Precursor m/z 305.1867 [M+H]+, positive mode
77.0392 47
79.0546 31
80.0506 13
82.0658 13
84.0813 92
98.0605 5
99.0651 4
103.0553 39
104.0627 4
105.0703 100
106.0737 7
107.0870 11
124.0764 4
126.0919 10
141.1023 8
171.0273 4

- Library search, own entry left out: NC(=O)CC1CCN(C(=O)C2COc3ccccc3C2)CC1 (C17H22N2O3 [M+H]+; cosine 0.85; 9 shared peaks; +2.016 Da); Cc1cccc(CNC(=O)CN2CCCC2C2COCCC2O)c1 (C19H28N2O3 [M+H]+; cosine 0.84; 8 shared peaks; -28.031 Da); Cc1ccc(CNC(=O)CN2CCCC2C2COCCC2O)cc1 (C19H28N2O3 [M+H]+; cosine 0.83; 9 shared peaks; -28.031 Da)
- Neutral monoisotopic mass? 304.1787
- Which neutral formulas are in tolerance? C17H24N2O3 (+2.4 ppm), C17H24F4 (-6.5 ppm), C12H22F2N6O (-9.5 ppm); 15 CHNOPSFCl formulas within 10 ppm
- Predicted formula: C17H24N2O3
- Write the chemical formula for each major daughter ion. 105.0703 C8H9+, 84.0813 C5H10N+, 77.0392 C6H5+
- Propose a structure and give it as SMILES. CC(=O)N1CCC(NC(=O)COc2cc(C)ccc2C)CC1
- Library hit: N-(1-acetylpiperidin-4-yl)-2-(2,5-dimethylphenoxy)acetamide
- Instrument: Bruker timsTOF Pro 2
- Which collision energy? 60 eV
- Collision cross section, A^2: 175.4
